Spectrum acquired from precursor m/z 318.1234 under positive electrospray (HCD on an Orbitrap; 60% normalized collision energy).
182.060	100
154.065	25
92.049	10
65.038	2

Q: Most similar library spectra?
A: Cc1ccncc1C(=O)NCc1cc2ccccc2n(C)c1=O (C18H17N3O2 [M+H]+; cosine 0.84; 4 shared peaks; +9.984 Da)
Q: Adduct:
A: [M+H]+
Q: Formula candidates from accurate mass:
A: C19H15N3O2 (-1.0 ppm), C14H16ClN7 (+1.7 ppm), C12H12FN9O (+3.9 ppm), C13H26Cl2FNS (+4.5 ppm), C10H24ClN3O4S (-4.7 ppm); 27 CHNOPSFCl formulas within 5 ppm
Q: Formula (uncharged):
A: C19H15N3O2
Q: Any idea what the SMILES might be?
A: O=C(CN1C(=O)c2cccc3cccc1c23)NCc1cccnc1
